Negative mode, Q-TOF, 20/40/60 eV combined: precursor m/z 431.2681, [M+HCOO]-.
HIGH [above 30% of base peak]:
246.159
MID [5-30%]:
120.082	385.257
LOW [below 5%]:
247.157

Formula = C22H34N4O2
Fragments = 385.257 C22H33N4O2-, 247.157 C13H19N4O-, 246.159 C14H20N3O-, 120.082 C8H10N-
Neutral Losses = CH2O2 (formic acid from the adduct) to 385.257
Name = 4-{[(2-ethylphenyl)carbamoyl]methyl}-N-(4-methylcyclohexyl)piperazine-1-carboxamide
Smiles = CCc1ccccc1NC(=O)CN1CCN(C(=O)NC2CCC(C)CC2)CC1
